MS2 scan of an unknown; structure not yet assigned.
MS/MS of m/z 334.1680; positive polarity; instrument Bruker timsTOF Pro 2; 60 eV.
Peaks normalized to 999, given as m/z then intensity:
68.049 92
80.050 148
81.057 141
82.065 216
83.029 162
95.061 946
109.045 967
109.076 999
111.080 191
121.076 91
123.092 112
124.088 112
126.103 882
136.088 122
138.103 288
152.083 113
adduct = [M+H]+
diagnostic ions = 109.045 = fluorobenzyl
formula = C16H20FN5O2
groups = amide; urea; benzene ring; pyrazole; aryl fluoride
smiles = C(=O)(CNC(=O)NCc1ccc(F)cc1)Nc1c(C)nn(C)c1C
